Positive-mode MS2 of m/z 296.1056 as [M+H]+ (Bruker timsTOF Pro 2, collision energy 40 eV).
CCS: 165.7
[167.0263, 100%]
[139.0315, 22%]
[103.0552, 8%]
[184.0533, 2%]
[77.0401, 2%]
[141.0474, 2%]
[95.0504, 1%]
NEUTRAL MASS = 295.0975
FORMULA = C15H18ClNO3
FRAGMENTS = 167.0263 C9H8ClO+; 139.0315 C8H8Cl+; 103.0552 C8H7+
RDBE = 7
SMILES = Cc1ccc(C(=O)NC2(CC(=O)O)CCC2)c(Cl)c1C
